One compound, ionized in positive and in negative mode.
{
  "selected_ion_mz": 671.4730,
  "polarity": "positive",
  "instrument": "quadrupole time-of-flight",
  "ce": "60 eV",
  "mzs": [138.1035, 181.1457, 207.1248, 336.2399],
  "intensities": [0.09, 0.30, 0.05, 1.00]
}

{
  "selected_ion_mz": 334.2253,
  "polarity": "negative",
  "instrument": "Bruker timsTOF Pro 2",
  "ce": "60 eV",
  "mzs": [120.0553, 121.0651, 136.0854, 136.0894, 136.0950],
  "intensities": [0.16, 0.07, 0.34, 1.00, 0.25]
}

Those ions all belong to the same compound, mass 335.2329 from 671.4730 as [2M+H]+, 335.2326 from 334.2253 as [M-H]-.
Question: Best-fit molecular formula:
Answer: C17H29N5O2
Question: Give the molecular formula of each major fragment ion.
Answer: from the [M-H]- precursor, 136.0894 C7H10N3-; 121.0651 C8H9O-; 120.0553 C6H6N3-
Question: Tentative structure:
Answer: CC(C)c1nnc2n1CCN(C(=O)NCC1CC(C)(C)CO1)C2C
